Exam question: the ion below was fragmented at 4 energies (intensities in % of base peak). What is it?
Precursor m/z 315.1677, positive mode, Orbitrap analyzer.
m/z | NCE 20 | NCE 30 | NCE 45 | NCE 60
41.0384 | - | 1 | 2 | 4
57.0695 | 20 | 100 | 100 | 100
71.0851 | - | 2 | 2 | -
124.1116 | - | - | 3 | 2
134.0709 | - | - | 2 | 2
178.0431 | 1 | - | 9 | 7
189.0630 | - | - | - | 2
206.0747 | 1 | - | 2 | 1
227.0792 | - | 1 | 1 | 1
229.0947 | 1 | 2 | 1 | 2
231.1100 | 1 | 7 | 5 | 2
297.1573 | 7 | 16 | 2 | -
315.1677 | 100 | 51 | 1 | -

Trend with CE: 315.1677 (C16H22F3N2O+) dominant early, 57.0695 (C4H9+) dominant late.
{"adduct": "[M+H]+", "formula": "C16H21F3N2O", "smiles": "C(C)(C)(C)C(=O)Nc1cc(C(F)(F)F)ccc1N1CCCC1", "name": "2,2-dimethyl-N-[2-(1-pyrrolidinyl)-5-(trifluoromethyl)phenyl]propanamide"}
